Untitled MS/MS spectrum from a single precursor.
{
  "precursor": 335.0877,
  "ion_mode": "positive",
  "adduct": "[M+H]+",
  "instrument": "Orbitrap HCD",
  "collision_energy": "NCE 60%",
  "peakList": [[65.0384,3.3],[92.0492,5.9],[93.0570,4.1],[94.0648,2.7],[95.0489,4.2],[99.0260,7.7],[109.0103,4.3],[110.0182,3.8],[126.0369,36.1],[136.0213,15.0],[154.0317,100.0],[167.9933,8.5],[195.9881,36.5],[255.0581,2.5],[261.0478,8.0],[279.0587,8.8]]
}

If [M+H]+ is correct, the neutral compound is 335.0877 - 1.0073 = 334.0804 Da.
Mass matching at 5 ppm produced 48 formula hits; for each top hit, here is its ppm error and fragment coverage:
C13H16F2N2O4S +1.6 ppm, 74%
C16H18N2O2S2 -1.6 ppm, 93%
C10H17F3N2O5S -1.8 ppm, 44%
C9H15FN8OS2 +3.0 ppm, 93%
Tied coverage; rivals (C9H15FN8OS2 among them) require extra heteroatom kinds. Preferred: C16H18N2O2S2, -1.6 ppm, RDBE 9.
Consistent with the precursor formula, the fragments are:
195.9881 C8H6NOS2+, loss of C8H13NO
167.9933 C7H6NS2+, loss of C9H13NO2
154.0317 C7H8NOS+, loss of C9H11NOS
136.0213 C7H6NS+, loss of C9H13NO2S
126.0369 C6H8NS+, loss of C10H11NO2S
Parts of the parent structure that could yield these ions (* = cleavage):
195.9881 *C(=O)c1c(NC(*)=S)sc(C)c1C
167.9933 *C(=S)Nc1sc(C)c(C)c1*
154.0317 *Nc1sc(C)c(C)c1C(*)=O
136.0213 *C(=S)Nc1ccccc1
Solution: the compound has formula C16H18N2O2S2 and SMILES CCOC(=O)c1c(NC(=S)Nc2ccccc2)sc(C)c1C.
